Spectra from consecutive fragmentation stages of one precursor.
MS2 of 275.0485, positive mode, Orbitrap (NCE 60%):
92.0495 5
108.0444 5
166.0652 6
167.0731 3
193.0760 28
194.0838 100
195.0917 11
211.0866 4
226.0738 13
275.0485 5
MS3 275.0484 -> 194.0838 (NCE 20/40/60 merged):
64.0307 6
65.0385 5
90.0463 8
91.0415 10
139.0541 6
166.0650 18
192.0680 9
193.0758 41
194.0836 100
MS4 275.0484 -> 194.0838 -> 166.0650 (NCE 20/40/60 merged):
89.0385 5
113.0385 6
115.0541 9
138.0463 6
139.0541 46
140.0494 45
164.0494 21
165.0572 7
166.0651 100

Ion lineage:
C13H11N2O3S+ -(HO3S)-> C13H10N2+ -(CH2N)-> C12H8N+
adduct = [M+H]+
formula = C13H10N2O3S
name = Ensulizole
smiles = O=S(=O)(O)c1ccc2nc(-c3ccccc3)[nH]c2c1
